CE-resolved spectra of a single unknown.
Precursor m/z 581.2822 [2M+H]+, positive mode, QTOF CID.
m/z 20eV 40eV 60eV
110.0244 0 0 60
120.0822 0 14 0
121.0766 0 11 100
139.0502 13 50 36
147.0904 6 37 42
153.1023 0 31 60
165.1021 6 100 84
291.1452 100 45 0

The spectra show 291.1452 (C14H19N4O3+) as the strongest signal at low energy, with 121.0766 (C7H9N2+) taking its place at high energy.
Question: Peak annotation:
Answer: 291.1452 C14H19N4O3+; 165.1021 C9H13N2O+; 153.1023 C8H13N2O+; 147.0904 C9H11N2+; 139.0502 C6H7N2O2+; 121.0766 C7H9N2+; 120.0822 C8H10N+; 110.0244 C5H4NO2+
Question: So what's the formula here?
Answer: C14H18N4O3
Question: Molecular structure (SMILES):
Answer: Cc1ocnc1C(=O)NCC1CCCOC1c1cn[nH]c1
